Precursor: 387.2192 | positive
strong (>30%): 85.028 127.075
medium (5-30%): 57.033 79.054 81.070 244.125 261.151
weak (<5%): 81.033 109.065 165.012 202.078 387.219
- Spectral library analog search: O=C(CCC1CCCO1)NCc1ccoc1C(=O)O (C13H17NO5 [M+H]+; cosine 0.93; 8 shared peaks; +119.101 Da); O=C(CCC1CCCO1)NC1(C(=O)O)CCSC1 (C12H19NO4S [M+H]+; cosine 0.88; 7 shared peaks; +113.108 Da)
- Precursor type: [M+H]+
- Elemental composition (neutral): C21H27FN4O2
- Looking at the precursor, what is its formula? C21H28FN4O2+
- Candidate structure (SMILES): N#Cc1cnc(N2CCC(C3(NC(=O)CCC4CCCO4)CC3)CC2)c(F)c1
- Instrument: Orbitrap ID-X, MSn scans merged into one pseudo-MS2
- Energy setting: NCE 20/30/40/60 merged
